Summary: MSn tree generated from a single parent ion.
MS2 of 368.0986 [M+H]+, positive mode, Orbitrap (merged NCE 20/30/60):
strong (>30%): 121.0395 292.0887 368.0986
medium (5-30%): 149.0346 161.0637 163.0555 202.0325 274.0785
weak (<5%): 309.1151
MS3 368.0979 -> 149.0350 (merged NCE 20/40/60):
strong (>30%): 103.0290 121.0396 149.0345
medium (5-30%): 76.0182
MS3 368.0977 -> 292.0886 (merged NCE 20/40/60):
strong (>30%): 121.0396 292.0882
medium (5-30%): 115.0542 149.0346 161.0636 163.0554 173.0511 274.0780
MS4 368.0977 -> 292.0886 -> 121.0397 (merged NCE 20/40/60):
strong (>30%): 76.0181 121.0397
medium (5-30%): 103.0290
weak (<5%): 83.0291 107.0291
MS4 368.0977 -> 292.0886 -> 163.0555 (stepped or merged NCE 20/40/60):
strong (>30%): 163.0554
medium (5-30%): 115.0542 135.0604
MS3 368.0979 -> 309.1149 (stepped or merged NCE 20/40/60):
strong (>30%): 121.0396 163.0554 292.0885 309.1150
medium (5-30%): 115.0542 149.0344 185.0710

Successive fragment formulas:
C18H15FN5OS+ -(CH4N2S)-> C17H11FN3O+ -(C11H6FN)-> C6H5N2O+
C18H15FN5OS+ -(CHNS)-> C17H14FN4O+
- What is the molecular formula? C18H14FN5OS
- Based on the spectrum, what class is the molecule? Benzenoids > Benzene and substituted derivatives > Anilides
- Assigned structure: CC1(c2cc(NC(=O)c3ccc(C#N)cn3)ccc2F)C=CSC(N)=N1
- Name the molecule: Atabecestat
